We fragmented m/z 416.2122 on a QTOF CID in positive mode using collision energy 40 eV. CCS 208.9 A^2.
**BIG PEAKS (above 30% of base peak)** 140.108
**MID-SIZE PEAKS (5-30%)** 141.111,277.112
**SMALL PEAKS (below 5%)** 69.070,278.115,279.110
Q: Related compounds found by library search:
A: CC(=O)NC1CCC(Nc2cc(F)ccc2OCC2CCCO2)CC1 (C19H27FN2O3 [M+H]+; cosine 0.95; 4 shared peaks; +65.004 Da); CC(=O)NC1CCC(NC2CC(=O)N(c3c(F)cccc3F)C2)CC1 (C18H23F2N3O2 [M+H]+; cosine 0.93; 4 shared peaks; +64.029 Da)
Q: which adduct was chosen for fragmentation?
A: [M+H]+
Q: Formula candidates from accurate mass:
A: C21H29N5O2S (+1.8 ppm), C18H27F2N5O4 (+4.4 ppm), C12H29N7O9 (+5.4 ppm), C23H30ClN3O2 (+5.5 ppm), C15H27FN9O2P (+9.6 ppm); 87 CHNOPSFCl formulas within 10 ppm
Q: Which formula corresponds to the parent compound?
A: C21H29N5O2S
Q: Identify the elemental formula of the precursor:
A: C21H30N5O2S+
Q: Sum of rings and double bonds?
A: 10
Q: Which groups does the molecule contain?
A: amide, thioether, benzene ring, morpholine
Q: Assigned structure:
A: c1(-n2c(SCCNC(=O)C3CCCC3)nnc2N2CCOCC2)cccc(C)c1
